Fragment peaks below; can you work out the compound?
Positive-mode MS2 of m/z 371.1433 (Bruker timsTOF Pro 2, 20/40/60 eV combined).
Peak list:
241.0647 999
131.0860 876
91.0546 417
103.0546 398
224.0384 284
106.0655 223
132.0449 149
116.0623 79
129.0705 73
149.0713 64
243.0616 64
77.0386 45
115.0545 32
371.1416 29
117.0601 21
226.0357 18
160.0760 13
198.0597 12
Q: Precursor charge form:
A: [M+H]+
Q: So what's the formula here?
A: C20H22N2O3S
Q: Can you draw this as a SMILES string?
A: O=C(NC1(c2ccccc2)CCC1)c1ccc(N2CCCS2(=O)=O)cc1
